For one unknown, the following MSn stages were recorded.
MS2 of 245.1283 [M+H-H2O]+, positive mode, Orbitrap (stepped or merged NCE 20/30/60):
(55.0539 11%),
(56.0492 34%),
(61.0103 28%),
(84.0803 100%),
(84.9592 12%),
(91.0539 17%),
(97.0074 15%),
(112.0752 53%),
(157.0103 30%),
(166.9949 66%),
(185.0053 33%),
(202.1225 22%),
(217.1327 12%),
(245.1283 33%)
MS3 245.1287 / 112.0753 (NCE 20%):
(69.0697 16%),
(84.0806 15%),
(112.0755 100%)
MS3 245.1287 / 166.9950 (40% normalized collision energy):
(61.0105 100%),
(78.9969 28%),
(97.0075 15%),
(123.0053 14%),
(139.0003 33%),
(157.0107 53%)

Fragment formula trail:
C14H17N2O2+, minus C8H7NO gives C6H10NO+
1. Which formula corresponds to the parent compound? C14H18N2O3
2. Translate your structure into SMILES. N(C(=O)N1CCCC(C(=O)O)C1)c1cccc(C)c1
